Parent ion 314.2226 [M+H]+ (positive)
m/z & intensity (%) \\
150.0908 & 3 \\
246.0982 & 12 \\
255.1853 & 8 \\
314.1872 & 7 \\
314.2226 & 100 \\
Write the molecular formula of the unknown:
C19H27N3O
What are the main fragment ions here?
255.1853 C17H23N2+
Predicted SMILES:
CC(=O)NCCc1nc2ccccc2n1CCC1CCCCC1
Which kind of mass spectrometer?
Orbitrap ID-X
Which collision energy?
NCE 20%
